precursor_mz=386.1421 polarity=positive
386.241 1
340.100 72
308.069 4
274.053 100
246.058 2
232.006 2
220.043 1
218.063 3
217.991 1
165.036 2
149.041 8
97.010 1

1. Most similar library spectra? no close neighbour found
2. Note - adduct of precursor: [M+H]+
3. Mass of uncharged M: 385.1348
4. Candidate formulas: C21H23NO4S (+0.1 ppm), C22H19N5S (-3.4 ppm), C17H22F2N3O3P (-4.8 ppm); 54 CHNOPSFCl formulas within 5 ppm
5. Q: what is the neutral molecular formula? C21H23NO4S
6. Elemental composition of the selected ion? C21H24NO4S+
7. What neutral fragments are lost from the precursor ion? C2H6O (ethanol) to 340.100
8. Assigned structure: CCOC(=O)c1c(N2C(=O)C3C4C=CC(C4)C3C2=O)sc2c1CCC(C)C2
9. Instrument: Orbitrap ID-X
10. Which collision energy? merged NCE 15/20/60
